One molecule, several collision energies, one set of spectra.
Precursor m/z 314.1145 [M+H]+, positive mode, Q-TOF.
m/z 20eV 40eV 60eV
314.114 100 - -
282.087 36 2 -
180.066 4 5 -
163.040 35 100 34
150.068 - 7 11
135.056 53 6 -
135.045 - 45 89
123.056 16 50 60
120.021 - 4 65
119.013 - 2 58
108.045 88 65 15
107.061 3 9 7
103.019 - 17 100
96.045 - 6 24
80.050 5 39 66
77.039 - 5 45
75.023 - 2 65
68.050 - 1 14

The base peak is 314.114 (C16H16N3O4+) when the collision energy is low and 103.019 (C7H3O+) when it is high.
{"fragments": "282.087 C15H12N3O3+, 163.040 C9H7O3+, 150.068 C7H8N3O+, 135.056 C7H7N2O+, 135.045 C8H7O2+, 123.056 C6H7N2O+, 120.021 C5H2N3O+, 119.013 C7H3O2+", "formula": "C16H15N3O4", "smiles": "COC(=O)c1ccc(C(=O)N2CCc3nc[nH]c(=O)c3C2)cc1", "name": "methyl 4-{4-oxo-3H,4H,5H,6H,7H,8H-pyrido[4,3-d]pyrimidine-6-carbonyl}benzoate"}
